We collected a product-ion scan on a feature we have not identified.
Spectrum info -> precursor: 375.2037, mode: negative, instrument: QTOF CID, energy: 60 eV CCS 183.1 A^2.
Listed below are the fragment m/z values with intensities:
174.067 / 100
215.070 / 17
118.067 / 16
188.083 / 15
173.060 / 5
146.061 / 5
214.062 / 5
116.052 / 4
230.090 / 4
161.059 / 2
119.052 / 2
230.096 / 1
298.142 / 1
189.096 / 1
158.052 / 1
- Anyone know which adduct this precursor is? [M-H]-
- Precursor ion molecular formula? C19H27N4O4-
- Peak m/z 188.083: C10H10N3O-
- What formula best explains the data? C19H28N4O4
- What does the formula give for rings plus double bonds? 8
- Structure, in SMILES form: Cc1nc2c(c(C)c1CCC(=O)N1CCCC(OCCO)C1)c(=O)[nH]n2C
